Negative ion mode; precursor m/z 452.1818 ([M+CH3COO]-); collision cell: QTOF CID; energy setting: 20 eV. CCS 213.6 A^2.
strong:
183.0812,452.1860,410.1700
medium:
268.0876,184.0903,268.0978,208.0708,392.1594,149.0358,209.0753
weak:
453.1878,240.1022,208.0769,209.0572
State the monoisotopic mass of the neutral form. 393.1689
Formula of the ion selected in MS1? C24H26N3O6-
Assign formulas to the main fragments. 392.1594 C22H22N3O4-; 240.1022 C15H14NO2-; 209.0572 C9H9N2O4-; 208.0769 C14H10NO-; 208.0708 C9H10N3O3-; 183.0812 C13H11O-; 149.0358 C7H5N2O2-
What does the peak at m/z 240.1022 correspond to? C15H14NO2-
What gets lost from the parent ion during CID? C2H4O2 (acetic acid from the adduct) to 392.1594
Anyone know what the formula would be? C22H23N3O4
IHD? 13
Moieties: amide; alcohol; benzene ring; pyrrolidine
Putative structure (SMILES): Cc1nnc(C2CC(O)CN2C(=O)COc2ccccc2Cc2ccccc2)o1
